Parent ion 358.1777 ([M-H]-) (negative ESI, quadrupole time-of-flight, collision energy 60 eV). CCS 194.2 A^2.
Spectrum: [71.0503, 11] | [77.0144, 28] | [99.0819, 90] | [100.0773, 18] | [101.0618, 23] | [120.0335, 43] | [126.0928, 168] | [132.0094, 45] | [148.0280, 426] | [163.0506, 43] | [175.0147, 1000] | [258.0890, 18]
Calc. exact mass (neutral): 359.1845. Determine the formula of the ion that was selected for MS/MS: C19H24N3O4-. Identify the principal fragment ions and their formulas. 175.0147 C8H3N2O3-, 148.0280 C7H4N2O2-, 126.0928 C7H12NO-. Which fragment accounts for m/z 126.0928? C7H12NO-. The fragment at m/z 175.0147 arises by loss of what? C11H21NO. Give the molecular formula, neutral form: C19H25N3O4. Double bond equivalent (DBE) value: 9. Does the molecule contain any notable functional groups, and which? amide; benzene ring; piperidine. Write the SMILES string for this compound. n1(C)c(=O)oc2cc(NC(=O)C3CCCN(C(=O)C(C)CC)C3)ccc21.
